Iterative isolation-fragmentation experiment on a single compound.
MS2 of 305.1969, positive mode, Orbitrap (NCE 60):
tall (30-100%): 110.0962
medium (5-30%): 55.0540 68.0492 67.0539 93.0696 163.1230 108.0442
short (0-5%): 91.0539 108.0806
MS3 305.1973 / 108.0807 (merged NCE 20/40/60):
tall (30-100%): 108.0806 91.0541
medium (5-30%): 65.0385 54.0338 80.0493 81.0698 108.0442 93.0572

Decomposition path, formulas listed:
C16H25N4O2+, minus C9H15N3O2 gives C7H10N+
- What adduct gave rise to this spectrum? [M+H]+
- Write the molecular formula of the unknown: C16H24N4O2
- Translate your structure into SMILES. COCc1cn(C2CC3CCC(C2)N3C(=O)C2CCC2)nn1
